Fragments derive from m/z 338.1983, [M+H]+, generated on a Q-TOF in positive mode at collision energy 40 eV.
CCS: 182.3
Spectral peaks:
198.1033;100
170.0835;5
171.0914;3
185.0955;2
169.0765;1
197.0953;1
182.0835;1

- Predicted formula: C19H23N5O
- Suggested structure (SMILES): CCN(CC(C)C#N)C(=O)CNc1ccc(-c2nccc(C)n2)cc1
- What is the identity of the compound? N-(2-cyano-2-methylethyl)-N-ethyl-2-{[4-(4-methylpyrimidin-2-yl)phenyl]amino}acetamide
